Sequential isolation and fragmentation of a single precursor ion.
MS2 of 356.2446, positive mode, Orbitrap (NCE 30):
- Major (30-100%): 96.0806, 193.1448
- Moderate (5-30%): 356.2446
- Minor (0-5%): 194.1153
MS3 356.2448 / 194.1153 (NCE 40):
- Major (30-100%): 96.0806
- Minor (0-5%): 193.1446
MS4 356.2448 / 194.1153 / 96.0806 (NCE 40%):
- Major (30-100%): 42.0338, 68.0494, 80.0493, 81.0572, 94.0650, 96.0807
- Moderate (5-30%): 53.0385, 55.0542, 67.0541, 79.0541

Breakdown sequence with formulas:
C20H30N5O+, minus C11H16N gives C9H14N4O+, minus C3H4N3O gives C6H10N+
Which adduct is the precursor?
[M+H]+
What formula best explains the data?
C20H29N5O
Write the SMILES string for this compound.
CCn1cnnc1C1CCN(CC(=O)N(c2ccccc2)C(C)C)CC1
